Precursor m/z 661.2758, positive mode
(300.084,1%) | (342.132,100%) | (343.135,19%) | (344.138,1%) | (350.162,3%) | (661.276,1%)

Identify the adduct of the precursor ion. [2M+Na]+. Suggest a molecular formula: C17H21NO5. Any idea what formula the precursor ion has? C34H42N2NaO10+. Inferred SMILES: CC(C)Oc1ccc(C(=O)O)cc1NC(=O)C1CC2CCC1O2. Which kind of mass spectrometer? Bruker timsTOF Pro 2. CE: stepped 20/40/60 eV. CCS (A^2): 242.5.
